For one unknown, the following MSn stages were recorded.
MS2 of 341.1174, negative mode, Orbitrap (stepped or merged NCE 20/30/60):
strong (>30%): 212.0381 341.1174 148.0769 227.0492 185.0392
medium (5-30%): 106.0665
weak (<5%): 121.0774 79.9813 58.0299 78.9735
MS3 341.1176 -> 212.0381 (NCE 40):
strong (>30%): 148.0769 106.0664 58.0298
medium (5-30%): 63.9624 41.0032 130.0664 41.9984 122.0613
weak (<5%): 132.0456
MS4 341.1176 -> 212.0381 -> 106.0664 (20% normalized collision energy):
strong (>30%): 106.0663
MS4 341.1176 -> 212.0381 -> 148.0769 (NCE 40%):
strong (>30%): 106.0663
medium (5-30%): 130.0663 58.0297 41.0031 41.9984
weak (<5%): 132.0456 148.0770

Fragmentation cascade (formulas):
C15H21N2O5S- -(C6H11NO2)-> C9H10NO3S- -(C2H2O3S)-> C7H8N-
C15H21N2O5S- -(C6H11NO2)-> C9H10NO3S- -(O2S)-> C9H10NO-
1. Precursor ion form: [M-H]-
2. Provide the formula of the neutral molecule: C15H22N2O5S
3. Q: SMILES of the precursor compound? CC(=O)Nc1cc(S(=O)(=O)NC(CC(C)C)C(=O)O)ccc1C
